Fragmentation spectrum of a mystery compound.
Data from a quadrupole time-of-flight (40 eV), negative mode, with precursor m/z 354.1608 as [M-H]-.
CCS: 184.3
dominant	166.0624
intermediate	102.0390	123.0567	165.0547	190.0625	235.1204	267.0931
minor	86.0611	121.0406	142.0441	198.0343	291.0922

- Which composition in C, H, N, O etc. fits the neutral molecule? C15H25N5O3S
- Which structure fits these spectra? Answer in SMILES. CCCc1nnc(NC(=O)N2CCCC(O)(CC(=O)N(C)C)C2)s1
